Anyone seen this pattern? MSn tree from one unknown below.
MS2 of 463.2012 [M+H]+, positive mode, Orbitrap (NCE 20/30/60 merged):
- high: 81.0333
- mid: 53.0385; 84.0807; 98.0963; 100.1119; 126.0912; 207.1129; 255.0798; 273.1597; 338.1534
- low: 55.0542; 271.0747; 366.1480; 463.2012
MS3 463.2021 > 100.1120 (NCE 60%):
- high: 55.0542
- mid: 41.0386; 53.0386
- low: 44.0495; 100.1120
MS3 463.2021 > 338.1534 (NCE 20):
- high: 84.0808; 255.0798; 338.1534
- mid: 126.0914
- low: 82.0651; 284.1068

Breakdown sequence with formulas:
C22H31N4O5S+ -(C16H17N3O5S)-> C6H14N+
C22H31N4O5S+ -(C6H7NO2)-> C16H24N3O3S+
FORMULA	C22H30N4O5S
NAME	1-{[5-(AZEPANE-1-CARBONYL)-1H-PYRROL-3-YL]SULFONYL}-N-[(FURAN-2-YL)METHYL]PIPERIDINE-3-CARBOXAMIDE
SMILES	O=C(NCc1ccco1)C1CCCN(S(=O)(=O)c2c[nH]c(C(=O)N3CCCCCC3)c2)C1
